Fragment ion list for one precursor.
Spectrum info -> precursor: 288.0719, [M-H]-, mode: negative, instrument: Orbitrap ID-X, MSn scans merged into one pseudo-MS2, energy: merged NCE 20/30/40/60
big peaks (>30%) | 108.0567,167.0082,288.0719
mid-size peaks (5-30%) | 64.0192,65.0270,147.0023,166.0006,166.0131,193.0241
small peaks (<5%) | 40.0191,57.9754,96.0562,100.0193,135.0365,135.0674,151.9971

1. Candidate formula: C13H12FN5S
2. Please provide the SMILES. Cc1nc(C2CN(c3nc4cccc(F)c4s3)C2)n[nH]1
